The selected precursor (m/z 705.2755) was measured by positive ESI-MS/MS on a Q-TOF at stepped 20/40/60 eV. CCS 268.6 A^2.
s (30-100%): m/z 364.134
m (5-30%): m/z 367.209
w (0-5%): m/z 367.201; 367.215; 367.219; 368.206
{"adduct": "[2M+Na]+", "formula": "C17H21F2NO4"}
